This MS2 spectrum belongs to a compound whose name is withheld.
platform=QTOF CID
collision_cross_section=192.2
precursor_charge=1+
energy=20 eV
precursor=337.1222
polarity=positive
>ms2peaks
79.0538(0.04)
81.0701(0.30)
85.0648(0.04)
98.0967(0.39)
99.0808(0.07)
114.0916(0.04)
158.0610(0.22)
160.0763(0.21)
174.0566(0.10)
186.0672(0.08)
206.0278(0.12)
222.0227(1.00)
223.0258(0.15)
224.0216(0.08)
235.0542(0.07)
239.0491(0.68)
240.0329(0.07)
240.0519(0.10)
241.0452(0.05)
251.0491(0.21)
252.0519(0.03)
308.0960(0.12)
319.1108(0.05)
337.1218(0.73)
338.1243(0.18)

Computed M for [M+H]+: 337.1222 - 1.0073 = 336.1149
Formula: C16H20N2O4S, +1.6 ppm, RDBE 8 (one of 77 candidates at 10 ppm).
Identify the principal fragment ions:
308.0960 C15H18NO4S+, loss of CH3N
251.0491 C11H11N2O3S+, loss of C5H10O
239.0491 C10H11N2O3S+, loss of C6H10O
222.0227 C10H8NO3S+, loss of C6H13NO
206.0278 C10H8NO2S+, loss of C6H13NO2
160.0763 C10H10NO+, loss of C6H11NO3S
158.0610 C10H8NO+, loss of C6H13NO3S
98.0967 C6H12N+, loss of C10H9NO4S
81.0701 C6H9+, loss of C10H12N2O4S
Fragment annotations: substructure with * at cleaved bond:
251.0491 *CNS(=O)(=O)c1ccc(-c2coc(C)n2)cc1
239.0491 *NS(=O)(=O)c1ccc(-c2coc(C)n2)cc1
222.0227 *S(=O)(=O)c1ccc(-c2coc(C)n2)cc1
160.0763 *c1ccc(-c2coc(C)n2)cc1
These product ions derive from C1CCC(CNS(=O)(=O)c2ccc(-c3coc(C)n3)cc2)OC1, molecular formula C16H20N2O4S.
